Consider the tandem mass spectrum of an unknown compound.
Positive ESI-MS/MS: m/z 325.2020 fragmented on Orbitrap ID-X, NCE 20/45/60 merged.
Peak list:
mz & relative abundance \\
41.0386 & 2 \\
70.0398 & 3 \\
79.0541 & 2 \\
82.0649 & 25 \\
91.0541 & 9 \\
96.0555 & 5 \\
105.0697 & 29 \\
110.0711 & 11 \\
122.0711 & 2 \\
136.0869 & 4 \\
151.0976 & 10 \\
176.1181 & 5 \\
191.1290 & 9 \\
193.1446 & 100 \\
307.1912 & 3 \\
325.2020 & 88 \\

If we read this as [M+H]+, the neutral should be 325.2020 - 1.0073 = 324.1947 Da.
5 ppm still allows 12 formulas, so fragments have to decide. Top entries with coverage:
C9H22F2N10O +0.3 ppm, 75%
C19H24N4O -0.9 ppm, 100%
C14H24F4N4 +3.1 ppm, 22%
C12H21FN10 +3.9 ppm, 99%
C16H25FN4O2 -4.4 ppm, 99%
No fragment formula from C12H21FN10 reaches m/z 307.1912, yet C19H24N4O explains it as C19H23N4+.
Most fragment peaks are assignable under C19H24N4O, so it is kept (-0.9 ppm, RDBE 10).
Interpreting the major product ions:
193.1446 C10H17N4+, loss of C9H8O
191.1290 C10H15N4+, loss of C9H10O
151.0976 C7H11N4+, loss of C12H14O
110.0711 C5H8N3+, loss of C14H17NO
105.0697 C8H9+, loss of C11H16N4O
91.0541 C7H7+, loss of C12H18N4O; benzyl/tropylium
82.0649 C5H8N+, loss of C14H17N3O
Conclusion: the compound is O=C(CCc1ccccc1)N1CCC(c2nncn2C2CC2)CC1, formula C19H24N4O.
